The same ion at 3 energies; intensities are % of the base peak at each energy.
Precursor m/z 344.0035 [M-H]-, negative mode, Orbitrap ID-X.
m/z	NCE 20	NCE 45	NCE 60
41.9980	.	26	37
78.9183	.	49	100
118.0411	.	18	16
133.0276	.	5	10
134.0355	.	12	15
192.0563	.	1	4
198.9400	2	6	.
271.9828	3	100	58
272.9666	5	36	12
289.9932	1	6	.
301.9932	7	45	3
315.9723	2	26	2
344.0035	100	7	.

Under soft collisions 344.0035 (C15H11BrN3O2-) leads; under hard collisions 78.9183 (Br-) leads.
What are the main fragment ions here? 315.9723 C13H7BrN3O2-; 301.9932 C13H9BrN3O-; 272.9666 C12H6BrN2O-; 271.9828 C12H7BrN3-; 134.0355 C6H4N3O-; 133.0276 C6H3N3O-; 118.0411 C6H4N3-; 78.9183 Br-. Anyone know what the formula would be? C15H12BrN3O2. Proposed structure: O=C1CCN(C(=O)c2ccc(Br)cc2)c2cnccc2N1.
